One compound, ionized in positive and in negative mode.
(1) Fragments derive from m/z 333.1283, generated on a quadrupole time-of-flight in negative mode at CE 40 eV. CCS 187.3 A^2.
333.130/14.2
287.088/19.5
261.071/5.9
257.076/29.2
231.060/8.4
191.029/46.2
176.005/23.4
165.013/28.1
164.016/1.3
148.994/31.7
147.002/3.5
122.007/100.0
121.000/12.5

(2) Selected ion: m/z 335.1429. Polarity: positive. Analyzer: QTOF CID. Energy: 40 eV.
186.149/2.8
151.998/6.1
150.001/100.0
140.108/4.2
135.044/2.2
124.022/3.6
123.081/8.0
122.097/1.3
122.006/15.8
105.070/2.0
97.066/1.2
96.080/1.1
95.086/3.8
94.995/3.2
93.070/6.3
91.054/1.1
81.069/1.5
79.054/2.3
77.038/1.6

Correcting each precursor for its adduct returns 334.1356 from 333.1283 as [M-H]-, 334.1356 from 335.1429 as [M+H]+.
- Give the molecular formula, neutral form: C17H22N2O3S
- Note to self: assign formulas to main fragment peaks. from the [M-H]- precursor, 257.076 C14H13N2OS-, 191.029 C9H7N2OS-, 165.013 C7H5N2OS-, 148.994 C7H3NOS-, 122.007 C6H4NS-
- Which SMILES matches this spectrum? CCOC1CC(NC(=O)c2cc3sccc3[nH]2)C12CCOCC2
- Name: N-{3-ethoxy-7-oxaspiro[3.5]nonan-1-yl}-4H-thieno[3,2-b]pyrrole-5-carboxamide
